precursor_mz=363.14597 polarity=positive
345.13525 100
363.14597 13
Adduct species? [M+H]+. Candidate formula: C17H19FN4O4. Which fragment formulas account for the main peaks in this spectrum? 345.13525 C17H18FN4O3+. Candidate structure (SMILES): CC(C)(O)c1ncc(-c2cc([N+](=O)[O-])c(N)c(C3CCCO3)c2F)cn1. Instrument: Orbitrap ID-X. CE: NCE 15%.
